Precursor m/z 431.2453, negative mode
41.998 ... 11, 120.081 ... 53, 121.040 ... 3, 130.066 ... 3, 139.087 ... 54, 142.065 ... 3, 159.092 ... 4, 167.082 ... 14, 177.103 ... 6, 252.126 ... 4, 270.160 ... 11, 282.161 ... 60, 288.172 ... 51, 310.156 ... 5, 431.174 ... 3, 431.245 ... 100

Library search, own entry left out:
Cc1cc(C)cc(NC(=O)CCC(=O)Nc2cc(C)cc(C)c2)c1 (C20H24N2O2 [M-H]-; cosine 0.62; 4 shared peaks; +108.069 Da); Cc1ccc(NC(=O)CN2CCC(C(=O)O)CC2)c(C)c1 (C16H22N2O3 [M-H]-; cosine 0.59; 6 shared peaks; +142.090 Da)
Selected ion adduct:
[M-H]-
What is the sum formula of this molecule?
C26H32N4O2
What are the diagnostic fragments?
41.998 = cyanate
Inferred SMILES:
Cc1cc(C)cc(NC(=O)CN2CCC(C(=O)NCCc3c[nH]c4ccccc34)CC2)c1
Instrument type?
Orbitrap ID-X
Collision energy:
NCE 20/45/60 merged
